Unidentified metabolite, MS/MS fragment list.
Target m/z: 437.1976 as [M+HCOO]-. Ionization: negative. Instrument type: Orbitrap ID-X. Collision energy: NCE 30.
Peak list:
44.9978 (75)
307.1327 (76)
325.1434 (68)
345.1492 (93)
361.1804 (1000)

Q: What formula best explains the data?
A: C22H29FO5
Q: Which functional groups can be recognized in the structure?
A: ketone, alcohol, steroid-type tetracycle
Q: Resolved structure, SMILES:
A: CC1CC2C3CCC4=CC(=O)C=CC4(C)C3(F)C(O)CC2(C)C1(O)C(=O)CO
